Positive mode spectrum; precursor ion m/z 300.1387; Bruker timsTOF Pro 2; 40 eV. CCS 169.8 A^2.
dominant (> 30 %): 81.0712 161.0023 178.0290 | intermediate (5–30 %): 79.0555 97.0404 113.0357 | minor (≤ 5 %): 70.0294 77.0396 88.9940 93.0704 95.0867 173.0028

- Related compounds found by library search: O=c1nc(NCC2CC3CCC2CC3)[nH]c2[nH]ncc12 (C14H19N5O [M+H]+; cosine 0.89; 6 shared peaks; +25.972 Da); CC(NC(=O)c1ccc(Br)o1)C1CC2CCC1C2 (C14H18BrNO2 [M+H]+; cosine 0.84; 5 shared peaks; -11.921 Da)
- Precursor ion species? [M+H]+
- What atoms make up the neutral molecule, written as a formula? C13H21N3O3S
- What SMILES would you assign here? Cc1onc(N)c1S(=O)(=O)NC(C1CCC1)C1CCC1
